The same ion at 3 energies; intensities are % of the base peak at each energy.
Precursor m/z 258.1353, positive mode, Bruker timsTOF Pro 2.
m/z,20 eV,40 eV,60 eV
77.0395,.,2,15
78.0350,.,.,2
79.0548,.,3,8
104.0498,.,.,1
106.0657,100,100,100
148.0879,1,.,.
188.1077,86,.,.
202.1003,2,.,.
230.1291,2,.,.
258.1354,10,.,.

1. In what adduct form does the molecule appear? [M+H]+
2. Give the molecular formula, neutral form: C13H15N5O
3. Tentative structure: O=C(Nc1ccc(Cc2nnn[nH]2)cc1)C1CCC1
4. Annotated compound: N-{4-[(1H-1,2,3,4-tetrazol-5-yl)methyl]phenyl}cyclobutanecarboxamide
